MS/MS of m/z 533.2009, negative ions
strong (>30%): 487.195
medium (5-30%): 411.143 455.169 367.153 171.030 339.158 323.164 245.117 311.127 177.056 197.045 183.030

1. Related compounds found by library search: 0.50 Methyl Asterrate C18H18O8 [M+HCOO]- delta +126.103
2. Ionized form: [M+HCOO]-
3. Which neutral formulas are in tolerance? C19H29FN6O8 (-0.8 ppm), C22H33F5O4S (+1.5 ppm), C18H27F3N10OS (-3.1 ppm), C26H32O9 (-4.0 ppm); 140 CHNOPSFCl formulas within 5 ppm
4. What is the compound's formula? C26H32O9
5. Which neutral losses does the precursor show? CH2O2 (formic acid from the adduct) to 487.195
6. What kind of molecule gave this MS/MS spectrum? Steroids and steroid derivatives / Steroid lactones
7. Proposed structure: C12CC(=C)C3(C)C(=O)OC(C)C(=O)C3(C(=O)OC)C1(C)C(=O)C(O)=C1C(C)(C)C(=O)CC(O)C12C
8. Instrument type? Orbitrap ID-X
9. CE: stepped or merged NCE 15/20/60
